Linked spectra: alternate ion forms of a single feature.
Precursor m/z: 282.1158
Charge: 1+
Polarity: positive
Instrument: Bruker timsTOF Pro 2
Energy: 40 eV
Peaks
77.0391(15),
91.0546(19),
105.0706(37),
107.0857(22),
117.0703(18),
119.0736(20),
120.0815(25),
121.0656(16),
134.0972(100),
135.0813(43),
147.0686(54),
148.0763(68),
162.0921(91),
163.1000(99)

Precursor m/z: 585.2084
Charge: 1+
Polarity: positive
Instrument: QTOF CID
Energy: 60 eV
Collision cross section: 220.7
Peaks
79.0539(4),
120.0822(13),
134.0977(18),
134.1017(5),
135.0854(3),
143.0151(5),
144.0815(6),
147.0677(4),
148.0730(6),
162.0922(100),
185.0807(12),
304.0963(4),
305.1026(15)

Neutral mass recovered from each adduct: 281.1085 from 282.1158 as [M+H]+, 281.1096 from 585.2084 as [2M+Na]+.
formula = C14H19NO3S
fragments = from the [M+H]+ precursor, 163.1000 C10H13NO+; 162.0921 C10H12NO+; 148.0763 C9H10NO+; 147.0686 C9H9NO+; 134.0972 C9H12N+
smiles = Cc1cc(C)c2c(c1)N(S(=O)(=O)C1(C)CC1)CCO2
